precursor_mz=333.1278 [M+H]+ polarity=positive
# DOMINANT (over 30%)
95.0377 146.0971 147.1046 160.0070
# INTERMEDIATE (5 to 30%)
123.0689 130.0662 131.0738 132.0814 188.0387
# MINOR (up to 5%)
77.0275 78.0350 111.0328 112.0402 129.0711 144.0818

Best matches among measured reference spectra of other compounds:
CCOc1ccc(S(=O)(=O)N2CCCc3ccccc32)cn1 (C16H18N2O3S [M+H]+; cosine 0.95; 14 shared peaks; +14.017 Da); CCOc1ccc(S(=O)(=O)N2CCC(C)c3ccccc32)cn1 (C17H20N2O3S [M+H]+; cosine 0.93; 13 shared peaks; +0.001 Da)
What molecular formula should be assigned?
C17H20N2O3S
Which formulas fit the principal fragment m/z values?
160.0070 C5H6NO3S+, 147.1046 C10H13N+, 146.0971 C10H12N+, 132.0814 C9H10N+, 131.0738 C9H9N+, 130.0662 C9H8N+, 123.0689 C7H9NO+, 95.0377 C5H5NO+
In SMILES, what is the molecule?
CCOc1ccc(S(=O)(=O)N2CCCc3ccc(C)cc32)cn1
Instrument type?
Bruker timsTOF Pro 2
Collision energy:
40 eV
Collision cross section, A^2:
177.9
